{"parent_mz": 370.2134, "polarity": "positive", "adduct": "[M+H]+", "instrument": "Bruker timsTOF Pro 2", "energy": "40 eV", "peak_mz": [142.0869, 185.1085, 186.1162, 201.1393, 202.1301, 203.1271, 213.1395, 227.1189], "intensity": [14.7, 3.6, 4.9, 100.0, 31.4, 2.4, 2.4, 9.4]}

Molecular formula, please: C21H27N3O3
Which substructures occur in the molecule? amide; methoxy; carbamate; benzene ring; pyridine; piperidine
What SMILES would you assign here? COC(=O)N1CCCC(C(=O)Nc2c(C(C)C)c(C)nc3ccccc23)C1
